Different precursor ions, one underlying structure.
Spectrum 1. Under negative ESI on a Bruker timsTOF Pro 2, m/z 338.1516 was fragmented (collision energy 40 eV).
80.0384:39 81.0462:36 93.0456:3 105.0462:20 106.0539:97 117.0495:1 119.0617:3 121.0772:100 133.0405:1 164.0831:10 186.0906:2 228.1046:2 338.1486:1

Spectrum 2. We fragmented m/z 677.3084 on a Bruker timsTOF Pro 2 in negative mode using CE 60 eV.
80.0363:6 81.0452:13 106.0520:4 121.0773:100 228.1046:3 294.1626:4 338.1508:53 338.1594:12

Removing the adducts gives 339.1589 from 338.1516 as [M-H]-, 339.1578 from 677.3084 as [2M-H]-.
- Best-fit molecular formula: C19H21N3O3
- Give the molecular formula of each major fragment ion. from the [2M-H]- precursor, 338.1508 C19H20N3O3-, 294.1626 C18H20N3O-, 121.0773 C7H9N2-, 81.0452 C4H5N2-
- Inferred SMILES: Cn1ccnc1C1C(C(=O)O)CC(=O)N1CC1(c2ccccc2)CC1
